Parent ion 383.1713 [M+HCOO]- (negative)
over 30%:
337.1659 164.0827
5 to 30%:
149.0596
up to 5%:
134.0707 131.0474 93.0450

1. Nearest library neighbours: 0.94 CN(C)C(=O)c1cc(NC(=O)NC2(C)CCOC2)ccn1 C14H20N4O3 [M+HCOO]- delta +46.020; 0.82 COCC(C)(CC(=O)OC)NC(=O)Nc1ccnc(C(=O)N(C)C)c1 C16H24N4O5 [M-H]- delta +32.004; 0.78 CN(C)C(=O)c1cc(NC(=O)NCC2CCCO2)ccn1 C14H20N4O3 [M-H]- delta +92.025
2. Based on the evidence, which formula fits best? C19H22N4O2
3. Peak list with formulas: 337.1659 C19H21N4O2-, 164.0827 C8H10N3O-, 93.0450 C5H5N2-
4. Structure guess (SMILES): c1cc(C2CC2)ccc1CNC(=O)Nc1ccnc(C(=O)N(C)C)c1
5. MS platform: Bruker timsTOF Pro 2
6. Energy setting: stepped 20/40/60 eV
7. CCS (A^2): 276.3
